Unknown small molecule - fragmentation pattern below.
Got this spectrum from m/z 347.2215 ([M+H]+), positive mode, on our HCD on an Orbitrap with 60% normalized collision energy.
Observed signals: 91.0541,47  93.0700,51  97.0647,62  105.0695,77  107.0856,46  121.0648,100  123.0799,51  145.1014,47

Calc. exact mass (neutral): 346.2144
Which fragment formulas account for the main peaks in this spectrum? 145.1014 C11H13+; 123.0799 C8H11O+; 121.0648 C8H9O+; 107.0856 C8H11+; 105.0695 C8H9+; 97.0647 C6H9O+; 93.0700 C7H9+; 91.0541 C7H7+
Which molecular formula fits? C21H30O4
What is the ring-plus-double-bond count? 7
Deduced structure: CC12CCC(=O)C=C1CCC1C2C(O)CC2(C)C(C(=O)CO)CCC12
Library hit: Corticosterone
Family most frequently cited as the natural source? Hominidae
